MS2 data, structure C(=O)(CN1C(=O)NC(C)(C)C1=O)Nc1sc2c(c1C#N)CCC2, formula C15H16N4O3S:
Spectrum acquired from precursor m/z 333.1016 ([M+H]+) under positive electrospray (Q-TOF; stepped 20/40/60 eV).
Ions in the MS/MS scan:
• 70.065 — 128
• 84.044 — 232
• 113.072 — 488
• 141.067 — 999
• 163.030 — 23
• 163.035 — 25
• 164.018 — 56
• 165.049 — 25
• 169.056 — 38
• 169.062 — 274
• 177.047 — 25
• 178.032 — 285
• 205.043 — 528
• 248.048 — 111
• 315.093 — 46
• 333.102 — 898
Ion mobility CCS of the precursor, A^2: 181.1
